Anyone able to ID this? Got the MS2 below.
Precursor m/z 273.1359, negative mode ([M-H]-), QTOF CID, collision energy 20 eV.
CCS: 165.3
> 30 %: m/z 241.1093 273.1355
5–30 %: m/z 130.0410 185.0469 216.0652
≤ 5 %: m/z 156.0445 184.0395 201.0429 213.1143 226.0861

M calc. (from [M-H]-): 273.1359 + 1.0073 = 274.1432 Da
How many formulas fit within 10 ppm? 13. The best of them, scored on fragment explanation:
C6H20ClFN8O -0.3 ppm, 90%
C14H18N4O2 +0.7 ppm, 100%
C13H22O6 +5.6 ppm, 93%
C13H23ClN2O2 -5.9 ppm, 97%
Highest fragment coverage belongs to C14H18N4O2, which deviates by +0.7 ppm and has RDBE 8.
Diagnostic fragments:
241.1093 C13H13N4O-, loss of methanol (CH4O)
216.0652 C10H8N4O2-, loss of C4H9
185.0469 C9H5N4O-, loss of C5H12O
130.0410 C7H4N3-, loss of C7H13NO2
Here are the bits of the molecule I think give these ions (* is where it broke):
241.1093 *C(=O)C(Nc1ccc2nccnc2n1)C(C)(C)C
216.0652 *C(Nc1ccc2nccnc2n1)C(=O)OC
185.0469 *C(=O)C(*)Nc1ccc2nccnc2n1
130.0410 *c1ccc2nccnc2n1
Thus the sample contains methyl 3,3-dimethyl-2-({pyrido[2,3-b]pyrazin-6-yl}amino)butanoate (C14H18N4O2), drawn as CC(C)(C)C(Nc1ccc2nccnc2n1)C(=O)OC.
